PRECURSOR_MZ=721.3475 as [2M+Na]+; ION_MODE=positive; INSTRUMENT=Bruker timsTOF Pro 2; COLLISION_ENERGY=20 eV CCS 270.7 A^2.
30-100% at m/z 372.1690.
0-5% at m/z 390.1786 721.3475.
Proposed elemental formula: C21H23N3O2. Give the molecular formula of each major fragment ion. 372.1690 C21H23N3NaO2+.
